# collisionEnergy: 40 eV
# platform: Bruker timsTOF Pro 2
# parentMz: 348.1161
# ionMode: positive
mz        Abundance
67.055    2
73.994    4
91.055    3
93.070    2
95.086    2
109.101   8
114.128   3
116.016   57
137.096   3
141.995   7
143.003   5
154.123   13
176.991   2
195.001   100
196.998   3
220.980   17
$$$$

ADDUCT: [M+H]+
FORMULA: C12H21N5O3S2
NAME: 2-amino-N-(5-methanesulfonamido-1,3,4-thiadiazol-2-yl)cyclooctane-1-carboxamide
SMILES: CS(=O)(=O)Nc1nnc(NC(=O)C2CCCCCCC2N)s1
